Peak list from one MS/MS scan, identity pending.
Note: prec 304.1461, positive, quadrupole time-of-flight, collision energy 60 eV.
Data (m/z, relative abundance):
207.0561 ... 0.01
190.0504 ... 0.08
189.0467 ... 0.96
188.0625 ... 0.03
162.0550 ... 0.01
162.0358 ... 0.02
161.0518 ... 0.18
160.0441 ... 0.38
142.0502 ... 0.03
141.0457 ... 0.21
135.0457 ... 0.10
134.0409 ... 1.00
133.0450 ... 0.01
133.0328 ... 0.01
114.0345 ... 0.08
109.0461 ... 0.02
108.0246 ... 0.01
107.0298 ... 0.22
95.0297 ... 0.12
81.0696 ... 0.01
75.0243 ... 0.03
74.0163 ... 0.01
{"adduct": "[M+H]+", "formula": "C16H18FN3O2", "smiles": "CC1(NC(=O)c2ccn(-c3ccc(F)cc3)n2)CCCOC1"}
